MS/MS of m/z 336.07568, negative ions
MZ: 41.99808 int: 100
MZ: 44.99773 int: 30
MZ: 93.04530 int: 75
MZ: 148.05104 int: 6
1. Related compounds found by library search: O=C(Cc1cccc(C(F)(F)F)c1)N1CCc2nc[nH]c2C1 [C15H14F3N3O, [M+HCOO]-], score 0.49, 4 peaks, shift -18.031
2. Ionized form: [M+HCOO]-
3. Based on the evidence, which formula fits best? C14H14ClN3O2
4. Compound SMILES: c1(Cl)ccc(C(=O)N2CCc3nc[nH]c3C2)c(OC)c1
5. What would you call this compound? 5-(4-CHLORO-2-METHOXYBENZOYL)-4,5,6,7-TETRAHYDRO-1H-IMIDAZO[4,5-C]PYRIDINE
6. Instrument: Orbitrap ID-X
7. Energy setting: NCE 60
